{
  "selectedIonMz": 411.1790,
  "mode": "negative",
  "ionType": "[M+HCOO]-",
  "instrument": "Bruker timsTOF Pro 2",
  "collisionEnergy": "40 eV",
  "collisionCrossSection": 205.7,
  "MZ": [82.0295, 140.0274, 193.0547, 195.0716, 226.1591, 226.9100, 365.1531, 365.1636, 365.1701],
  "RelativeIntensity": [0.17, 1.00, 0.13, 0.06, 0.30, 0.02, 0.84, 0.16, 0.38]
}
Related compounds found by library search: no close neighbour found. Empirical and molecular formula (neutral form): C18H27ClN4O2. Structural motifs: tertiary amine, aniline nitrogen, urea, benzene ring, morpholine, pyrrolidine, aryl chloride. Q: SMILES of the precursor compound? CC(CNC(=O)NC1CCN(c2ccc(Cl)cc2)C1)N1CCOCC1.
